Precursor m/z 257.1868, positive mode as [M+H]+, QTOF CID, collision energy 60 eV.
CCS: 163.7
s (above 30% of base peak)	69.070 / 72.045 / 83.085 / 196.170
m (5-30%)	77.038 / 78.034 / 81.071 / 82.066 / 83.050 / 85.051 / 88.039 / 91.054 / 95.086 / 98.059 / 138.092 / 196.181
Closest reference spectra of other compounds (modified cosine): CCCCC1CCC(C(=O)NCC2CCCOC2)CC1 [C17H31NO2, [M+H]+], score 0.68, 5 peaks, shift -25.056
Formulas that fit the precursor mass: C13H24N2O3 (+3.2 ppm), C11H21FN6 (-6.4 ppm), C13H24F4 (-7.4 ppm)
Assigned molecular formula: C13H24N2O3
Assign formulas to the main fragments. 196.170 C12H22NO+, 98.059 C5H8NO+, 91.054 C7H7+, 83.085 C6H11+, 83.050 C5H7O+, 81.071 C6H9+, 72.045 C3H6NO+, 69.070 C5H9+
What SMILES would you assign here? C(CNC(=O)C1CC(C)CC(C)(C)C1)OC(N)=O
